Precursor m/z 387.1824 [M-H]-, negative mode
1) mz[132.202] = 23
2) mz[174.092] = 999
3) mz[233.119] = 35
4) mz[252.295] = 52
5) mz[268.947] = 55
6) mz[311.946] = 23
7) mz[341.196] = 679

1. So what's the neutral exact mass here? 388.1899
2. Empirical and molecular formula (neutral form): C23H24N4O2
3. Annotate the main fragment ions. 174.092 C11H12NO-
4. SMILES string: CC(NC(=O)N1CC=C(c2ccc(O)cc2)CC1)c1ccc(-n2cccn2)cc1
5. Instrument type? Bruker timsTOF Pro 2
6. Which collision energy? 20 eV
7. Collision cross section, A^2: 216.9
